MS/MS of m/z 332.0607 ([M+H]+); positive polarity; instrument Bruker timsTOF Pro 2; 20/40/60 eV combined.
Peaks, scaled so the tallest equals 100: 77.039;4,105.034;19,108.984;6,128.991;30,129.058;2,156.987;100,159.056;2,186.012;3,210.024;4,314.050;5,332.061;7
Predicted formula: C16H11ClFN3O2. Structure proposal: O=C(NCc1noc(-c2ccccc2)n1)c1cc(Cl)ccc1F.
